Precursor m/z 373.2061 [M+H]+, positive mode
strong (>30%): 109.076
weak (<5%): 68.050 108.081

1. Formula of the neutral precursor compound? C20H28N4OS
2. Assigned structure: CC(=O)N(Cc1ccsc1)C1CC12CCN(Cc1cn(C)nc1C)CC2
3. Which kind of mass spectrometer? Bruker timsTOF Pro 2
4. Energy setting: 40 eV
5. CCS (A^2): 190.2
